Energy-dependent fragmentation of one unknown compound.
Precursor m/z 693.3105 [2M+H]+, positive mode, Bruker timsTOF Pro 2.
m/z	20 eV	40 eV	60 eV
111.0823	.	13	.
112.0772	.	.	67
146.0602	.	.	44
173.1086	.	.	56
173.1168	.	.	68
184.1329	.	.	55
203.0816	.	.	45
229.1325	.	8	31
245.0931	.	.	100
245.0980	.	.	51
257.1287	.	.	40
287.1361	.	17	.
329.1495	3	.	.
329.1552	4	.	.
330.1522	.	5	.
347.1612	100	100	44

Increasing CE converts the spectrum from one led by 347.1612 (C18H23N2O5+) to one led by 245.0931 (C13H13N2O3+).
What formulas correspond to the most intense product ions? 347.1612 C18H23N2O5+, 257.1287 C15H17N2O2+, 245.0931 C13H13N2O3+, 229.1325 C14H17N2O+, 203.0816 C11H11N2O2+, 184.1329 C10H18NO2+, 173.1086 C11H13N2+, 146.0602 C9H8NO+. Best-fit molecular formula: C18H22N2O5. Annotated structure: CC(Oc1ccccc1C#N)C(=O)N(CCC(=O)O)CC1CCCO1.
